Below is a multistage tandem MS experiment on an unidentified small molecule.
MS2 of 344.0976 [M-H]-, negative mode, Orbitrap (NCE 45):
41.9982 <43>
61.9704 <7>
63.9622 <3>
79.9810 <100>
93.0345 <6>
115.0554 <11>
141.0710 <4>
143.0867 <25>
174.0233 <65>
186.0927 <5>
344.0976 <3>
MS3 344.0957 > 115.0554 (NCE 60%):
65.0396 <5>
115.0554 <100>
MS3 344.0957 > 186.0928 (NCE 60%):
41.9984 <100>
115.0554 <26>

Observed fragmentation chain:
C18H18NO4S- -(C9H11NO4S)-> C9H7-
C18H18NO4S- -(C6H6O3S)-> C12H12NO-
formula	C18H19NO4S
smiles	Cc1cc(S(=O)(=O)NC(=O)C2CC23CCc2ccccc23)c(C)o1
